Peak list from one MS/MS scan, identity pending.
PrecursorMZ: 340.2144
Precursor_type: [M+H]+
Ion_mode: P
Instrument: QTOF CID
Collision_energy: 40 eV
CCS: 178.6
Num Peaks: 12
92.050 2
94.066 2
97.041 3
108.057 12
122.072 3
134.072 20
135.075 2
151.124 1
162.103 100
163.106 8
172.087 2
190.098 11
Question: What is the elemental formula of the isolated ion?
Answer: C19H26N5O+
Question: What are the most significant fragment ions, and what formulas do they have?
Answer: 162.103 C9H12N3+; 134.072 C7H8N3+; 108.057 C5H6N3+
Question: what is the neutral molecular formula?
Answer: C19H25N5O
Question: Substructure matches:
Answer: amide; pyridine; piperidine; pyrimidine
Question: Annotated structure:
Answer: CC(C)N(Cc1cccnc1)C(=O)C1CCCN(c2ncccn2)C1
Question: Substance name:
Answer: N-(propan-2-yl)-N-[(pyridin-3-yl)methyl]-1-(pyrimidin-2-yl)piperidine-3-carboxamide
